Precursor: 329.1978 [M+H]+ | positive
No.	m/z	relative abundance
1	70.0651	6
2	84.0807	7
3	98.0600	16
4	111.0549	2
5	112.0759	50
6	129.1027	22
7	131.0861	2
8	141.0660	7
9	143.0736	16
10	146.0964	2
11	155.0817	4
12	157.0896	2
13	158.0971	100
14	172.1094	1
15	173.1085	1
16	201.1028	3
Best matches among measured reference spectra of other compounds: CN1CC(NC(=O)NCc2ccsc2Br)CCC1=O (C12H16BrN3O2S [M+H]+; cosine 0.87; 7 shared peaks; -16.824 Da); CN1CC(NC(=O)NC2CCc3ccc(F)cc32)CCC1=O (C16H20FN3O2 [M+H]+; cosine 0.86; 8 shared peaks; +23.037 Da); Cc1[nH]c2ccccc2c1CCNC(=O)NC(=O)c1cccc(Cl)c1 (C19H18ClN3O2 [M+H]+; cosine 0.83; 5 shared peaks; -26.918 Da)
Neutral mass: 328.1899
Formula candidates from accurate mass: C11H24N10S (-0.3 ppm), C18H24N4O2 (+1.8 ppm), C10H28N6O4S (+3.8 ppm); 29 CHNOPSFCl formulas within 10 ppm
Provide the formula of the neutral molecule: C18H24N4O2
Annotate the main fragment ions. 158.0971 C11H12N+, 143.0736 C10H9N+, 129.1027 C6H13N2O+, 112.0759 C6H10NO+, 98.0600 C5H8NO+
Going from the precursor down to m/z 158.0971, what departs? C7H13N3O2
Predicted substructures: lactam; urea; benzene ring; indole
Candidate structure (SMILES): c1ccc2c(CCNC(=O)NC3CCC(=O)N(C)C3)c[nH]c2c1C
Instrument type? Bruker timsTOF Pro 2
Which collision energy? 40 eV
CCS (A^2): 168.5
